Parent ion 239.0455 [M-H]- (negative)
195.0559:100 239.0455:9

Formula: C13H8N2O3
Fragments: 195.0559 C12H7N2O-
Class: Phenanthrolines
Smiles: O=C(O)c1c[nH]c2c(ccc3cccnc32)c1=O
Name: 1,4-DPCA
Instrument: Orbitrap ID-X
Collision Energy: NCE 30
